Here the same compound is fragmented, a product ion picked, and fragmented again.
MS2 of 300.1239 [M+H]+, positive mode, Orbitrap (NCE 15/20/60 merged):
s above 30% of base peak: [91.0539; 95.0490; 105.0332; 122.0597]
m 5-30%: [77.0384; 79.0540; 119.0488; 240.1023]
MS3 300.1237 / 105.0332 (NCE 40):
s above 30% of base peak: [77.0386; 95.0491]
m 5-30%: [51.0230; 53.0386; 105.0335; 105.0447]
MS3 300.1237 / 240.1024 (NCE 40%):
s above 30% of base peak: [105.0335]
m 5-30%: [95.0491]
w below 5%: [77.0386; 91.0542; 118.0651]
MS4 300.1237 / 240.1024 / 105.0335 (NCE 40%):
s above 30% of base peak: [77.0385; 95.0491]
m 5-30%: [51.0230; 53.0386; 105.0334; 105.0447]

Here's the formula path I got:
C17H18NO4+, minus C10H13NO3 gives C7H5O+
C17H18NO4+, minus C2H4O2 gives C15H14NO2+, minus C8H9NO gives C7H5O+
{"formula": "C17H17NO4", "class": "Benzoic acids and derivatives", "smiles": "COC(=O)C(O)C(NC(=O)c1ccccc1)c1ccccc1"}
